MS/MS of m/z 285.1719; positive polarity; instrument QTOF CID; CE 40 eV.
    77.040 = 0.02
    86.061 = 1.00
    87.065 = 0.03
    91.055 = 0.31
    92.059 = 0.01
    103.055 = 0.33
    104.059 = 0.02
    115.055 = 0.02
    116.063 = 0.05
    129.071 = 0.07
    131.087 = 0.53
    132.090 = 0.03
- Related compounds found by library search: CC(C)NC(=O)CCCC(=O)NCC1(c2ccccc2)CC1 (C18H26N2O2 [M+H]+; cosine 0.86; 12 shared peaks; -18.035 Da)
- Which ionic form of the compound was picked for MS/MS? [M+H]+
- Candidate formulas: C13H21FN4O2 (-0.8 ppm), C16H20N4O (+3.2 ppm), C12H25FO6 (+3.9 ppm), C8H24N6O3S (+5.5 ppm), C11H20F4N4 (+7.8 ppm); 16 CHNOPSFCl formulas within 10 ppm
- Formula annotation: C16H20N4O
- Top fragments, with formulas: 131.087 C10H11+; 129.071 C10H9+; 116.063 C9H8+; 103.055 C8H7+; 91.055 C7H7+; 86.061 C4H8NO+
- Determine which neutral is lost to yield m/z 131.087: C6H10N4O
- List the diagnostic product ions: 77.040 = phenyl
- How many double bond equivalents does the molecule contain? 9
- Substructures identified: amide, benzene ring
- In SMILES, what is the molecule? O=C(CCCn1cncn1)NC1(c2ccccc2)CCC1
